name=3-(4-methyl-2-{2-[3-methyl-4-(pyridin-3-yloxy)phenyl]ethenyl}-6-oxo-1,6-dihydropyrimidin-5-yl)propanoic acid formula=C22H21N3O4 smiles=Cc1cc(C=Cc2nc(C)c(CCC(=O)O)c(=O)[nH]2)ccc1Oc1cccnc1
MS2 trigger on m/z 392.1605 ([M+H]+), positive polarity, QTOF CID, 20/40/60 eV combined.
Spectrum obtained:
strong (>30%): 392.161 [C22H22N3O4+] 332.140 [C20H18N3O2+] 237.103 [C15H13N2O+] 374.151 [C22H20N3O3+]
medium (5-30%): 96.045 [C5H6NO+] 346.156 [C21H20N3O2+]
weak (<5%): 110.061 79.042 [C5H5N+]
Ion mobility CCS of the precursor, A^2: 210.0
